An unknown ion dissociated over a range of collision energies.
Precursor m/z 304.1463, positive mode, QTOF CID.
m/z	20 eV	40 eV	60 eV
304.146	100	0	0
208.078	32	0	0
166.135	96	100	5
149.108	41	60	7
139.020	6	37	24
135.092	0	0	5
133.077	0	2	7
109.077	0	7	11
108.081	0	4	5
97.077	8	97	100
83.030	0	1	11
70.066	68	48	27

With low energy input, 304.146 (C16H19FN3O2+) is the prominent product ion; with high energy input, 97.077 (C5H9N2+) is.
Question: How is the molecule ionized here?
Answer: [M+H]+
Question: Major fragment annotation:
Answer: 208.078 C11H11FNO2+, 139.020 C7H4FO2+, 97.077 C5H9N2+, 83.030 C5H4F+, 70.066 C4H8N+
Question: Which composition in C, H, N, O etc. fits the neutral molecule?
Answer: C16H18FN3O2
Question: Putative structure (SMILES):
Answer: Cc1c(C2CCCN2C(=O)c2c(O)cccc2F)cnn1C
